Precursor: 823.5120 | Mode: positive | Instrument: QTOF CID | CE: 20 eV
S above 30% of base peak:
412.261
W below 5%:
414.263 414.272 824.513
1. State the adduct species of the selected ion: [2M+H]+
2. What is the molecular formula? C24H33N3O3
3. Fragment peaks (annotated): 412.261 C24H34N3O3+
4. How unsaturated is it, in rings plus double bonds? 10
